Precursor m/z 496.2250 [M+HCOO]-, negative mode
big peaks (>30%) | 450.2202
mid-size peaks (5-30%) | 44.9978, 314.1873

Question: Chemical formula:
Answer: C26H30FN3O3
Question: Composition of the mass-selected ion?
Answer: C27H31FN3O5-
Question: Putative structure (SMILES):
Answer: O=C(NC(CN1CCCC1=O)c1ccccc1)C1CCCN(C(=O)Cc2ccc(F)cc2)C1
Question: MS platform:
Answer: Orbitrap ID-X
Question: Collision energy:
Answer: NCE 15
